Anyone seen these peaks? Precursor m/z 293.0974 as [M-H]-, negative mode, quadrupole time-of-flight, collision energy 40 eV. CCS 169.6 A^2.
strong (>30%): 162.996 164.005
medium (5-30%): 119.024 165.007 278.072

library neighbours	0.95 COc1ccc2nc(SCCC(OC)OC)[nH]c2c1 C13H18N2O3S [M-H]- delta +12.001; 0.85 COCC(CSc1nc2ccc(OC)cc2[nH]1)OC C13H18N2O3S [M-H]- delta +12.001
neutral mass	294.1038
formula	C14H18N2O3S
groups	methoxy; thioether; benzene ring; imidazole
smiles	COc1ccc2nc(SCCC3OCCCO3)[nH]c2c1
name	2-{[2-(1,3-dioxan-2-yl)ethyl]sulfanyl}-6-methoxy-1H-1,3-benzodiazole
